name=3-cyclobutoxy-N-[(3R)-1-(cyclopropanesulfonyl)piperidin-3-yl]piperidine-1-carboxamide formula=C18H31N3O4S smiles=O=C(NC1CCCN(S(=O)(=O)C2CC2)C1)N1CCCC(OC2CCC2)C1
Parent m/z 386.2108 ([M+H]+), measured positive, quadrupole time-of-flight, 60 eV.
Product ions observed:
s (> 30 %): 84.082 | m (5–30 %): 134.028, 110.097, 82.066 | w (≤ 5 %): 188.075, 138.128, 128.071, 124.113, 114.092, 105.001, 102.092, 96.081
Collision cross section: 188.3
